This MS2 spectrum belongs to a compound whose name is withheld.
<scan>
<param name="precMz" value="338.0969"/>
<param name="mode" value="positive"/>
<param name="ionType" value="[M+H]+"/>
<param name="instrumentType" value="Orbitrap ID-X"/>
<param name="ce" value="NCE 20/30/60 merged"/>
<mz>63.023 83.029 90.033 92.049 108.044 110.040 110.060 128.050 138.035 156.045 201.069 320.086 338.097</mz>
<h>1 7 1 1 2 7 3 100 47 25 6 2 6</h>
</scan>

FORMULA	C15H16FN3O3S
RDBE	9
GROUPS	amide, sulfonamide, benzene ring, pyridine, aryl fluoride
SMILES	CN(C)S(=O)(=O)c1cccc(NC(=O)Cc2ccc(F)cn2)c1
